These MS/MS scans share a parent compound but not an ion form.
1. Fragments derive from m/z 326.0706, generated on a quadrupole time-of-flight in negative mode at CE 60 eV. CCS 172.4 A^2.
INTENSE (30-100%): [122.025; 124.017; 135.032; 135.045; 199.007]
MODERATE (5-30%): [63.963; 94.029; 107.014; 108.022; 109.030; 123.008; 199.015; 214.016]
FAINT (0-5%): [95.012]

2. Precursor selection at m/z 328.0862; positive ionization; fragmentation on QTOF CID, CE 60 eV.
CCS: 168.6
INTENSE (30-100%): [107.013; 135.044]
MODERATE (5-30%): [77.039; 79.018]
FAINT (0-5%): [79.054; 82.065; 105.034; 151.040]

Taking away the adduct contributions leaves 327.0779 from 326.0706 as [M-H]-, 327.0789 from 328.0862 as [M+H]+.
Formula: C14H17NO6S
Fragments: from the [M-H]- precursor, 199.007 C8H7O4S-, 135.045 C8H7O2-, 107.014 C6H3O2-, 94.029 C5H4NO-, 63.963 O2S-
Smiles: O=C(O)C1CCN(S(=O)(=O)c2ccc3c(c2)OCCO3)CC1
